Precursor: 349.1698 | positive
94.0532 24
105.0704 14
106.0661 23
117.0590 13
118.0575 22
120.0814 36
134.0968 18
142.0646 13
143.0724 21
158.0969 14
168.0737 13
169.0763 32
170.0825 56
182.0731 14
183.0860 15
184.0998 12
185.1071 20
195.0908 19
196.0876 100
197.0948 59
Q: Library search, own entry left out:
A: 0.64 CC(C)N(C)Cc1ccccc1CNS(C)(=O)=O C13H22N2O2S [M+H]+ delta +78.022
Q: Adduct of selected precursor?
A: [M+H]+
Q: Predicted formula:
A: C17H24N4O2S
Q: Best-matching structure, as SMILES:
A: CCN(CC)S(=O)(=O)c1cc(C)c(C)c(NCc2ncccn2)c1
Q: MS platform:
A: Bruker timsTOF Pro 2
Q: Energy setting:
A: 60 eV
Q: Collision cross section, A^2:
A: 184.3
